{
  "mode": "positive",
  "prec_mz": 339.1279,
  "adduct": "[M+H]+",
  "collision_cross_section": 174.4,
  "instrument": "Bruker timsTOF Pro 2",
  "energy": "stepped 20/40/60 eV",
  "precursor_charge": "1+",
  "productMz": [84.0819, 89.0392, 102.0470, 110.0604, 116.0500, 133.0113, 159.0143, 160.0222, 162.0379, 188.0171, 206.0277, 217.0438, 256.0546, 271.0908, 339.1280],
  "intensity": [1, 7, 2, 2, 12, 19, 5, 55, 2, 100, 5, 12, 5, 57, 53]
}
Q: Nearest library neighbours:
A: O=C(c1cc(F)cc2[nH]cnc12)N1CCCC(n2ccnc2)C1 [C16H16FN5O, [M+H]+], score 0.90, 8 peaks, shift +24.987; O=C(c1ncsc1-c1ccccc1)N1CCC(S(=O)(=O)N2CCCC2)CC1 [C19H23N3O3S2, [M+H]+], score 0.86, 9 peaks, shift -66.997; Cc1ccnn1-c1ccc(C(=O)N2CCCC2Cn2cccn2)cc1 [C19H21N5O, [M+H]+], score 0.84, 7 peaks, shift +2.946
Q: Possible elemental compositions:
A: C18H18N4OS (+1.5 ppm), C10H14N10O4 (+2.0 ppm), C17H22O5S (+5.4 ppm), C15H24F2O2S2 (+6.0 ppm), C22H20ClF (-9.3 ppm); 72 CHNOPSFCl formulas within 10 ppm
Q: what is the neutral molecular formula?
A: C18H18N4OS
Q: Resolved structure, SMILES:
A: O=C(c1nc(-c2ccccc2)cs1)N1CCC(n2cccn2)CC1
Q: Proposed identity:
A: 1-(4-phenyl-1,3-thiazole-2-carbonyl)-4-(1H-pyrazol-1-yl)piperidine
